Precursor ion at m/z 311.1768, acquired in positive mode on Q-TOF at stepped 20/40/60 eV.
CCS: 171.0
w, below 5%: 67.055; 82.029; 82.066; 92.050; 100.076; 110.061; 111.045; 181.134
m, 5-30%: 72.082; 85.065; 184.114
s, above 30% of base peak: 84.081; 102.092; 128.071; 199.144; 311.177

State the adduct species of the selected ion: [M+H]+. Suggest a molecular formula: C16H23FN2O3. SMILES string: CCC(CNC(=O)N1CCCC(O)C1)Oc1ccccc1F. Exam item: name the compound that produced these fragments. N-[2-(2-fluorophenoxy)butyl]-3-hydroxypiperidine-1-carboxamide.
